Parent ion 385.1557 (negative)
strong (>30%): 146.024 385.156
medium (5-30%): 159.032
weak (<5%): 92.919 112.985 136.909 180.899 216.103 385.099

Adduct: [M-H]-
Candidate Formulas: C24H22N2O3 (-0.2 ppm), C19H25F3N2OS (-2.6 ppm), C11H27ClN8O3S (+3.7 ppm); 54 CHNOPSFCl formulas within 5 ppm
Formula: C24H22N2O3
Smiles: CC(C)CC(C(=O)Nc1ccc2ccccc2c1)N1C(=O)c2ccccc2C1=O
Name: 2-(1,3-dioxo-1,3-dihydro-2H-isoindol-2-yl)-4-methyl-N-(2-naphthyl)pentanamide
Instrument: Orbitrap ID-X
Collision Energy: merged NCE 20/45/60
